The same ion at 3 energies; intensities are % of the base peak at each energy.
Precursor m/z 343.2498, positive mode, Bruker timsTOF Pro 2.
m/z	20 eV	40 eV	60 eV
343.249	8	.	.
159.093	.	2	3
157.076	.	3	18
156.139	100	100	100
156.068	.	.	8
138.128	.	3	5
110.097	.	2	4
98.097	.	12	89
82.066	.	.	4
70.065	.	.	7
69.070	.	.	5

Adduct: [M+H]+
Formula: C20H30N4O
Smiles: Cc1nc2ccccc2nc1CN(C)CC1CCN(CC(C)O)CC1
